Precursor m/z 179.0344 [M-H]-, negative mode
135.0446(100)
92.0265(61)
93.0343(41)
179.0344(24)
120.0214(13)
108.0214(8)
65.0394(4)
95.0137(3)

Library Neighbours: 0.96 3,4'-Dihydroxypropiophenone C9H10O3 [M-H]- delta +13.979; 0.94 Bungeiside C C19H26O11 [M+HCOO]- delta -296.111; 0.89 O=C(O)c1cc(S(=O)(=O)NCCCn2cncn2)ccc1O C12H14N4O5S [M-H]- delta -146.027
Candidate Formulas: C4H9ClN4O2 (+1.5 ppm), C7H10F2OS (-2.0 ppm), C9H8O4 (-3.2 ppm), C10H9FS (+4.3 ppm)
Formula: C9H8O4
Precursor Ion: C9H7O4-
Fragments: 135.0446 C8H7O2-, 120.0214 C7H4O2-, 108.0214 C6H4O2-, 93.0343 C6H5O-, 92.0265 C6H4O-
Neutral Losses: CO2 (carbon dioxide) to 135.0446
Class: Organic oxygen compounds > Organooxygen compounds > Carbonyl compounds
Smiles: CC(=O)c1ccc(O)c(C(=O)O)c1
Name: 5-Acetylsalicylic acid
Instrument: Orbitrap ID-X, MSn scans merged into one pseudo-MS2
Collision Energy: merged NCE 20/30/40/60
